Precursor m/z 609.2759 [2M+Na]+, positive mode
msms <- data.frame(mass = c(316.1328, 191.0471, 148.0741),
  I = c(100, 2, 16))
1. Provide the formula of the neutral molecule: C16H20FNO3
2. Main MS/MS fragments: 148.0741 C7H11NNaO+
3. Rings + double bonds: 7
4. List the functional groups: carboxylic acid; amide; benzene ring; aryl fluoride
5. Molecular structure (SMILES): Fc1ccccc1C(C)C(=O)N(CC(C)C(=O)O)C1CC1
6. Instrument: Bruker timsTOF Pro 2
7. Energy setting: 40 eV
8. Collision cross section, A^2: 231.1
